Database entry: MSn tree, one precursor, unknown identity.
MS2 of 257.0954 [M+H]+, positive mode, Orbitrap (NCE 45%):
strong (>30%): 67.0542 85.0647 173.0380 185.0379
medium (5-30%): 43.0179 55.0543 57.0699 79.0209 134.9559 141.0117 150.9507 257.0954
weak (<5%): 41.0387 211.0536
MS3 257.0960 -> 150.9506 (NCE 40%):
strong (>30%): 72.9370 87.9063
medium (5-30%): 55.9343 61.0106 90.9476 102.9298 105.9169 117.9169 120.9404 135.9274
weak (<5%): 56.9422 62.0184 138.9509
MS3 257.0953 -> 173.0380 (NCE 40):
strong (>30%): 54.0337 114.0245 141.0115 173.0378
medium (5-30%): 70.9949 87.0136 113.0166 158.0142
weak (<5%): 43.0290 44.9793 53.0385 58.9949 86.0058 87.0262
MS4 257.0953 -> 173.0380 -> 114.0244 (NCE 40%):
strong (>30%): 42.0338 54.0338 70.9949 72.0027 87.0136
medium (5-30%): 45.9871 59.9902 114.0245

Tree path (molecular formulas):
C11H17N2O3S+ -(C5H8O)-> C6H9N2O2S+ -(C2H3O2)-> C4H6N2S+
Q: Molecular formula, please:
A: C11H16N2O3S
Q: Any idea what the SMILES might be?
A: Cc1nc(NCC2CCCO2)sc1C(=O)OC
